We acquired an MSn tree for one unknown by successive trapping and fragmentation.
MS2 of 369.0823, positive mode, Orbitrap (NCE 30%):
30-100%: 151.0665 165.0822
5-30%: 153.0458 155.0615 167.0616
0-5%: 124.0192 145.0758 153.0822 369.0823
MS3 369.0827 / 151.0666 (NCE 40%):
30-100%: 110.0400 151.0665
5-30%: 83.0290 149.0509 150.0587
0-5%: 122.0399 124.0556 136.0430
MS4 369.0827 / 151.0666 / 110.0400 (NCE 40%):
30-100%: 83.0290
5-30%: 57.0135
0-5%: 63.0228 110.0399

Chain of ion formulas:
C15H15F2N4O3S+, minus C7H7FN2O3S gives C8H8FN2+, minus C2H3N gives C6H5FN+
Adduct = [M+H]+
Formula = C15H14F2N4O3S
Smiles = O=S1(=O)N(C)c2ccc(F)cc2N1CCNC(=O)c1ccncc1F
